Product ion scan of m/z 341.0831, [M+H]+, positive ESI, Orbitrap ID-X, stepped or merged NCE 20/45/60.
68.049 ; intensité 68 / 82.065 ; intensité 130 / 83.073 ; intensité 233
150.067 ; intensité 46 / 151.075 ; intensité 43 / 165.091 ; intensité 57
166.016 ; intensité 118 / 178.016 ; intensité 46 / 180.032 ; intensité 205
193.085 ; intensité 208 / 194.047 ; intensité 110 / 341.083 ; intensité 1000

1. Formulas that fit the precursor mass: C14H17ClN4O2S (-0.7 ppm), C12H11ClF2N8 (-1.5 ppm), C19H13FO5 (+3.3 ppm), C13H15F3O7 (-3.4 ppm); 55 CHNOPSFCl formulas within 5 ppm
2. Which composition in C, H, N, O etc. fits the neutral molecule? C14H17ClN4O2S
3. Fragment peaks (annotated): 194.047 C9H9ClN3+; 180.032 C8H7ClN3+; 178.016 C8H5ClN3+; 166.016 C7H5ClN3+; 83.073 C5H9N+; 82.065 C5H8N+; 68.049 C4H6N+
4. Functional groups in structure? nitrile; sulfonamide; pyridine; aryl chloride
5. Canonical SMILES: N#Cc1cnc(N2CCCN(S(=O)(=O)C3CC3)CC2)c(Cl)c1
